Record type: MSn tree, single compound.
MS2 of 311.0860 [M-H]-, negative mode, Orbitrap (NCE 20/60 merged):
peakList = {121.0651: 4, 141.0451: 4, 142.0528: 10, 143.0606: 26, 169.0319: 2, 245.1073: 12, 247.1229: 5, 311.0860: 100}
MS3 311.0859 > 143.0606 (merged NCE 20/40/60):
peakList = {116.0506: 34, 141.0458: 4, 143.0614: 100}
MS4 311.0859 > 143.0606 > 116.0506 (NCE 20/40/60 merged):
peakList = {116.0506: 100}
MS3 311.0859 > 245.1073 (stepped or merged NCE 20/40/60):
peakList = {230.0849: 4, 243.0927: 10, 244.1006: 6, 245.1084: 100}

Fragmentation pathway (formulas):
C17H15N2O2S- -(C8H8O2S)-> C9H7N2- -(CHN)-> C8H6N-
Molecular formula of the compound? C17H16N2O2S. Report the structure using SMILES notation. Cc1ccc(S(=O)(=O)Nc2cnc3ccccc3c2)cc1C.
